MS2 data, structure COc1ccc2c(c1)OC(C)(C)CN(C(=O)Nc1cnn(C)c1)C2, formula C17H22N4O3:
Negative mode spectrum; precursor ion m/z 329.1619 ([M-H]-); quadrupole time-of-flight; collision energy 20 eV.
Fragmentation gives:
tall (30-100%): 206.1185 [C12H16NO2-]; 193.1092 [C9H13N4O-]
medium (5-30%): 122.0353 [C5H4N3O-]
short (0-5%): 96.0567 [C4H6N3-]; 136.0522 [C6H6N3O-]
